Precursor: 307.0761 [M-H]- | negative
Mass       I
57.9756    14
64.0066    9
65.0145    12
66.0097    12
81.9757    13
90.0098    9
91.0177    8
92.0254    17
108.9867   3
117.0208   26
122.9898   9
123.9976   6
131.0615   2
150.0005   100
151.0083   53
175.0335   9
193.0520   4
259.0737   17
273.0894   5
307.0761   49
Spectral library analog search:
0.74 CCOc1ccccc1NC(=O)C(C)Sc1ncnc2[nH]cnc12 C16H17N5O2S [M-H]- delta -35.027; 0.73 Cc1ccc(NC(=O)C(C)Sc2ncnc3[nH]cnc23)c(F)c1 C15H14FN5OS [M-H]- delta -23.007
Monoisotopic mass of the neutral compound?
308.0844
Formulas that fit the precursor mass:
C12H18F2N2OS2 (+1.7 ppm), C9H14ClF5N4 (+2.1 ppm), C15H12N6S (-3.4 ppm); 35 CHNOPSFCl formulas within 5 ppm
Provide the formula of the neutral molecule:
C15H12N6S
Identify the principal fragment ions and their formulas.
175.0335 C9H7N2S-; 151.0083 C5H3N4S-; 150.0005 C5H2N4S-; 117.0208 C5HN4-
Which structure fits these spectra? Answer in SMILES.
Cc1nc2ccccc2nc1CSc1ncnc2nc[nH]c12
Instrument:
Orbitrap ID-X, MSn scans merged into one pseudo-MS2
Which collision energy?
merged NCE 20/40/45/60
